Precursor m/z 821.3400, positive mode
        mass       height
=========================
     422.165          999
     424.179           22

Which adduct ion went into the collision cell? [2M+Na]+. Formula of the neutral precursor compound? C22H23F2N3O2. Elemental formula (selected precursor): C44H46F4N6NaO4+. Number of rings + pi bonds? 12. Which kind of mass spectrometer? Bruker timsTOF Pro 2. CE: 60 eV. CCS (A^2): 262.9.
